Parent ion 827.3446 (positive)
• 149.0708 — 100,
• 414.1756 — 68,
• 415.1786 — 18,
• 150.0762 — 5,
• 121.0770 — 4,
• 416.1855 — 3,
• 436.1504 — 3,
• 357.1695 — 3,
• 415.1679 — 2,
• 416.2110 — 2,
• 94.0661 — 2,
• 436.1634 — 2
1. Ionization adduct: [2M+H]+
2. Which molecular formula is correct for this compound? C18H22F3N5O3
3. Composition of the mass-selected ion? C36H45F6N10O6+
4. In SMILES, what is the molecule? COC1(c2nc(CC(F)(F)F)no2)CCN(C(=O)c2cnn(C)c2C2CC2)CC1
5. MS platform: Bruker timsTOF Pro 2
6. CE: 40 eV
7. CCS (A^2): 277.8
